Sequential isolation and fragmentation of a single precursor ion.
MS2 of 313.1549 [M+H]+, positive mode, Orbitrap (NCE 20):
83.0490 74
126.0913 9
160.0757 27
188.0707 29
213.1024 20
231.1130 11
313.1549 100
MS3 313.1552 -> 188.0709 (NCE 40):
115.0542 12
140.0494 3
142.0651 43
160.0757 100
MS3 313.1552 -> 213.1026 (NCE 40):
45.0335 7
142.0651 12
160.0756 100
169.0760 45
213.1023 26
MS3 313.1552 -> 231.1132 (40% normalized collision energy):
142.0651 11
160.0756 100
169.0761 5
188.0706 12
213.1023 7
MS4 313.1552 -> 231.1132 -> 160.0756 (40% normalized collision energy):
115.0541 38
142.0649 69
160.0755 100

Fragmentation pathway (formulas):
C18H21N2O3+ -(C5H8O2)-> C13H13N2O+
C18H21N2O3+ -(C5H6O)-> C13H15N2O2+
- Formula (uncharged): C18H20N2O3
- Inferred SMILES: Cc1cc(C(=O)N2CCOCC23CCOC3)nc2ccccc12
